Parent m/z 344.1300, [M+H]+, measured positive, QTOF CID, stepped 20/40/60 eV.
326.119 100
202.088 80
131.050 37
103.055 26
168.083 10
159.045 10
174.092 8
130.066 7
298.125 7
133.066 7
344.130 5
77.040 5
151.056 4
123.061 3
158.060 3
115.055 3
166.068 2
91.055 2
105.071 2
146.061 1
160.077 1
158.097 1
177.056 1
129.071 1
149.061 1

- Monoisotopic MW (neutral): 343.1220
- Best-fit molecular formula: C19H18FNO4
- formula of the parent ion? C19H19FNO4+
- Determine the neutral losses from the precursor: H2O (water) to 326.119; CH2O2 (formic acid (or H2O + CO)) to 298.125
- Identify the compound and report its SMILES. O=C(O)c1ccccc1CCC(=O)N1CCOc2cccc(F)c2C1
